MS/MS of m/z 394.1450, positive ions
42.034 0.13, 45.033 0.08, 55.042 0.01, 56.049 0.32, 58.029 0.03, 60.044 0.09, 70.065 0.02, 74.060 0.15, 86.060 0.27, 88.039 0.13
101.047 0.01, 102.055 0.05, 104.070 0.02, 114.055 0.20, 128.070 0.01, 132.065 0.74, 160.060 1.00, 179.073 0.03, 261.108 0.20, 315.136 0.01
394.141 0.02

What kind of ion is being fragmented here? [M+H]+
Monoisotopic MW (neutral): 393.1383
Possible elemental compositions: C14H23N3O10 (-1.6 ppm), C18H21ClFN5O2 (+2.4 ppm), C13H26F3N3O3S2 (+2.4 ppm), C10H25ClFN7O4S (+4.1 ppm); 64 CHNOPSFCl formulas within 5 ppm
Elemental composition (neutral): C14H23N3O10
Major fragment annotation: 261.108 C10H17N2O6+, 160.060 C6H10NO4+, 132.065 C5H10NO3+, 114.055 C5H8NO2+, 86.060 C4H8NO+, 74.060 C3H8NO+, 56.049 C3H6N+, 42.034 C2H4N+
What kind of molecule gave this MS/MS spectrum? Organic acids and derivatives > Carboxylic acids and derivatives > Pentacarboxylic acids and derivatives
Molecular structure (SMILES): O=C(O)CN(CCN(CC(=O)O)CC(=O)O)CCN(CC(=O)O)CC(=O)O
Proposed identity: Pentetic acid
Instrument: Orbitrap ID-X, MSn scans merged into one pseudo-MS2
Collision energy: stepped or merged NCE 20/30/40/60
